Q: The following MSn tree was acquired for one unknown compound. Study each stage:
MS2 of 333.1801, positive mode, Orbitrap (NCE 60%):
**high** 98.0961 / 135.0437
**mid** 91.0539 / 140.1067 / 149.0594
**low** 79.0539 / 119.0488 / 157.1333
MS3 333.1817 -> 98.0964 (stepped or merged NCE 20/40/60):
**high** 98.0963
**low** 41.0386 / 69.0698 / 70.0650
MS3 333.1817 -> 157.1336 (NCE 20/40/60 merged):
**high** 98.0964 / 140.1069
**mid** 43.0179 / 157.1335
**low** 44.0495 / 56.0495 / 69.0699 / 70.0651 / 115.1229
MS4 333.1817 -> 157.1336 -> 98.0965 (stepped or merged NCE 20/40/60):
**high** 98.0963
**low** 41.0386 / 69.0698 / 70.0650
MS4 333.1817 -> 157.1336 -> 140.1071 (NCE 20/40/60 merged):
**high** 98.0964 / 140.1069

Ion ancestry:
C18H25N2O4+ -(C12H13NO4)-> C6H12N+
C18H25N2O4+ -(C10H8O3)-> C8H17N2O+ -(C2H5NO)-> C6H12N+
C18H25N2O4+ -(C10H8O3)-> C8H17N2O+ -(H3N)-> C8H14NO+
1. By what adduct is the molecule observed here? [M+H]+
2. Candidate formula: C18H24N2O4
3. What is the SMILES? CC(=O)N1CCC(CNC(=O)CCc2cccc3c2OCO3)CC1
